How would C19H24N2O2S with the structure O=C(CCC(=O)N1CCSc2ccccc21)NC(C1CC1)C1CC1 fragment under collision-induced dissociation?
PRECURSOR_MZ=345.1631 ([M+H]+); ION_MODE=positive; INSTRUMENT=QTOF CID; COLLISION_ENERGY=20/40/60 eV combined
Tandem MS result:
strong (>30%): 95.0861 [C7H11+]
medium (5-30%): 67.0545 [C5H7+] 93.0704 [C7H9+] 152.0529 [C8H10NS+] 194.1182 [C11H16NO2+] 234.0586 [C12H12NO2S+]
weak (<5%): 91.0551 [C7H7+] 100.0401 [C4H6NO2+]
CCS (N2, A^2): 188.4
